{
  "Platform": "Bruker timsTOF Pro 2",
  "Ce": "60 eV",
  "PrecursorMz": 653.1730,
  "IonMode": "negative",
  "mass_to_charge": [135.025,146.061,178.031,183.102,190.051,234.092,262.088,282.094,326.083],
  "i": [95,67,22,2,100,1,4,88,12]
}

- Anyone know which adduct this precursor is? [2M-H]-
- So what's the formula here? C18H14FNO4
- Which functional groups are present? carboxylic acid; amide; benzene ring; furan; aryl fluoride
- Annotated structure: Cc1cc(C)c(C(=O)O)cc1NC(=O)c1cc2cccc(F)c2o1
